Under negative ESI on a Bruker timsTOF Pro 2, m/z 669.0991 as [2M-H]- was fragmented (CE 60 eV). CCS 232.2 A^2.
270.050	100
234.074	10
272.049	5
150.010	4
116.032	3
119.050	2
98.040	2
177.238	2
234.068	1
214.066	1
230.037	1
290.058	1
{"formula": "C14H13ClF3NO3", "fragments": "270.050 C13H11ClF2NO-; 234.074 C13H10F2NO-; 150.010 C8H5ClN-", "smiles": "C(F)(F)(F)C1(C(=O)O)CCN(C(=O)c2ccc(C)cc2Cl)C1", "name": "1-(2-chloro-4-methylbenzoyl)-3-(trifluoromethyl)pyrrolidine-3-carboxylic acid"}
